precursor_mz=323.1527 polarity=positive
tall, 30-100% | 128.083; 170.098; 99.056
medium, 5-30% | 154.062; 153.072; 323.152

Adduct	[M+H]+
Formula	C15H19FN4O3
Fragments	170.098 C9H13FNO+, 153.072 C9H10FO+, 128.083 C5H10N3O+, 99.056 C4H7N2O+
Smiles	c1(C)noc(CCNC(=O)NC(C)COc2ccccc2F)n1
Instrument	Bruker timsTOF Pro 2
Collision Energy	20 eV
